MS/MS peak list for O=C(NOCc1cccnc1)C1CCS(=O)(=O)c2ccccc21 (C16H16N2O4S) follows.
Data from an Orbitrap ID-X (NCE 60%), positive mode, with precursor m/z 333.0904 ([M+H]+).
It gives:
• [65.0383,53]
• [67.0413,21] = C4H5N+
• [92.0491,193] = C6H6N+
• [93.0569,999] = C6H7N+
• [108.0440,43] = C6H6NO+
• [110.0596,94] = C6H8NO+
• [116.0617,56] = C9H8+
• [117.0695,30] = C9H9+
• [135.0259,29] = C8H7S+
